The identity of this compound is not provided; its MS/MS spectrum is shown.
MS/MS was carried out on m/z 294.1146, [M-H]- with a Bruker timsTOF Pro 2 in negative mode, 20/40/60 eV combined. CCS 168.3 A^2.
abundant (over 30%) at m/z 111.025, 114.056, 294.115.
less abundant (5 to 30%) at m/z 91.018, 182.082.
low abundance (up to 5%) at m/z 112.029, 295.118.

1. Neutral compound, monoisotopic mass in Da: 295.1220
2. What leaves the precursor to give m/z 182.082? C6H5FO
3. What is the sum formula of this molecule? C15H18FNO4
4. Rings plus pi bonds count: 7
5. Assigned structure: c1cc(F)ccc1OCCCC(=O)N1CCC(C(=O)O)C1
